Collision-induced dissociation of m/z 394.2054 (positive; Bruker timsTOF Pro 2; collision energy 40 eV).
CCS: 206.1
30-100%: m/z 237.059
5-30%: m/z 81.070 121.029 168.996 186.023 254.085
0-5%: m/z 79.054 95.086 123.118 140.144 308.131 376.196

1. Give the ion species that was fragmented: [M+H]+
2. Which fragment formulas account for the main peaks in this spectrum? 254.085 C12H16NO3S+, 237.059 C12H13O3S+, 186.023 C7H8NO3S+, 168.996 C7H5O3S+, 123.118 C9H15+, 81.070 C6H9+
3. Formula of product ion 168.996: C7H5O3S+
4. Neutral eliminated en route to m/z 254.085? C9H16O
5. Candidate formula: C21H31NO4S
6. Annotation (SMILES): c1cc(C(=O)NCC2(CCO)CCCCC2)ccc1S(=O)(=O)C1CCCC1
